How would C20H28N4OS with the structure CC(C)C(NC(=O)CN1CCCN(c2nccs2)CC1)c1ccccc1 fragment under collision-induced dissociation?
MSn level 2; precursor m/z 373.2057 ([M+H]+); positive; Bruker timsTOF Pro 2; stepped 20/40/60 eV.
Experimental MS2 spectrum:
| m/z | rel. int. | ion |
|---|---|---|
| 91.055 | 277 | C7H7+ |
| 105.071 | 21 |  |
| 113.018 | 68 | C4H5N2S+ |
| 127.033 | 73 | C5H7N2S+ |
| 133.102 | 51 | C10H13+ |
| 141.049 | 150 | C6H9N2S+ |
| 151.033 | 74 | C7H7N2S+ |
| 153.049 | 244 | C7H9N2S+ |
| 196.091 | 296 | C9H14N3S+ |
| 241.112 | 67 | C10H17N4OS+ |
| 373.206 | 999 | C20H29N4OS+ |
CCS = 188.9
